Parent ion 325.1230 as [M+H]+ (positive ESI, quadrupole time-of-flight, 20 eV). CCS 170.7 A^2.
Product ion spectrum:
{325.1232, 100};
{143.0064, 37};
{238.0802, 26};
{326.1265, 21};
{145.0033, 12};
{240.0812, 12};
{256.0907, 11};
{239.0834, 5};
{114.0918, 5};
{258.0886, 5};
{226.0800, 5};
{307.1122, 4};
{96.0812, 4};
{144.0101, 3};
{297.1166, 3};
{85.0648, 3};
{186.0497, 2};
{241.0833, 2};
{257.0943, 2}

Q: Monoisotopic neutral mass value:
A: 324.1153
Q: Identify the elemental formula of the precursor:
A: C15H19ClFN4O+
Q: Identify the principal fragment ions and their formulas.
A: 307.1122 C15H17ClFN4+, 256.0907 C13H16ClFNO+, 238.0802 C13H14ClFN+, 226.0800 C12H14ClFN+, 143.0064 C7H5ClF+, 114.0918 C6H12NO+, 96.0812 C6H10N+
Q: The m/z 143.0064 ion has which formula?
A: C7H5ClF+
Q: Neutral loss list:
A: H2O (water) to 307.1122
Q: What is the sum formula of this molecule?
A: C15H18ClFN4O
Q: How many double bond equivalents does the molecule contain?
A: 8
Q: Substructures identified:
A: alcohol; tertiary amine; benzene ring; piperidine; aryl fluoride; aryl chloride
Q: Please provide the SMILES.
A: OC1(Cn2ccnn2)CCCN(Cc2ccc(Cl)c(F)c2)C1
